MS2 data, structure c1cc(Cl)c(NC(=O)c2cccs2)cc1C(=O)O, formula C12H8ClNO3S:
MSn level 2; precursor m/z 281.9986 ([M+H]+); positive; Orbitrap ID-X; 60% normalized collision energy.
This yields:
63.0226/3,91.0175/11 <C6H3O+>,110.9896/100 <C5H3OS+>,170.0005/2 <C7H5ClNO2+>,172.0215/6 <C10H6NS+>
200.0165/7 <C11H6NOS+>,218.0273/4 <C11H8NO2S+>
